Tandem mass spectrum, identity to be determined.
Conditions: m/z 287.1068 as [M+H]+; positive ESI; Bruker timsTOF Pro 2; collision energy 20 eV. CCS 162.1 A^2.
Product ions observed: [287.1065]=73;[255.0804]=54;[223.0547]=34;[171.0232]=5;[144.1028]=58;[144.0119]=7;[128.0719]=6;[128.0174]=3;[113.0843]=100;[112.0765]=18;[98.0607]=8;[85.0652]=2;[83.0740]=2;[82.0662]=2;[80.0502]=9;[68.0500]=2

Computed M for [M+H]+: 287.1068 - 1.0073 = 286.0995
Neutral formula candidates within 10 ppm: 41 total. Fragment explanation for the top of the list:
C11H16FN4O2P +0.1 ppm, 97%
C12H18N2O4S +2.8 ppm, 100%
C7H19ClN6O2S +5.8 ppm, 93%
C9H16F2N2O6 +6.6 ppm, 85%
C7H16F2N6O2S -9.9 ppm, 81%
Parsimony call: C12H18N2O4S (+2.8 ppm, RDBE 5) beats C11H16FN4O2P, which covers the fragments equally but needs more heteroatom kinds.
Key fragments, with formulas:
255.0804 C11H15N2O3S+, loss of methanol (CH4O)
223.0547 C10H11N2O2S+, loss of C2H8O2
144.1028 C7H14NO2+, loss of C5H5NO2S
113.0843 C6H11NO+, loss of C6H8NO3S
112.0765 C6H10NO+, loss of C6H9NO3S
98.0607 C5H8NO+, loss of C7H11NO3S
80.0502 C5H6N+, loss of C7H13NO4S
Everything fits COCC1CC(OC)CN1S(=O)(=O)c1cccnc1, a C12H18N2O4S molecule.
